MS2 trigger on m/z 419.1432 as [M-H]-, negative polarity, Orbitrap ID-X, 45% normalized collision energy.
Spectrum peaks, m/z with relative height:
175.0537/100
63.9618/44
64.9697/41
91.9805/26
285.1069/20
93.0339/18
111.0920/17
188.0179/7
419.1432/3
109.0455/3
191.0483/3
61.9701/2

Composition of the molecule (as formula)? C21H25FN2O4S. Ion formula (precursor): C21H24FN2O4S-. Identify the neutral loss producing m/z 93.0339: C15H19FN2O3S. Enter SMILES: O=C(COc1ccccc1)N1CCC(CNS(=O)(=O)Cc2cccc(F)c2)CC1.
